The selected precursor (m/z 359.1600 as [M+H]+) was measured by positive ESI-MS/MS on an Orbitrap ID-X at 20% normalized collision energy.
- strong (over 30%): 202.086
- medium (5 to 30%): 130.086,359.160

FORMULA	C19H22N2O5
GROUPS	carboxylic acid, amide, imide, benzene ring, pyrrolidine
SMILES	CC(C)C(C(=O)N1CCC(C)(C(=O)O)C1)N1C(=O)c2ccccc2C1=O
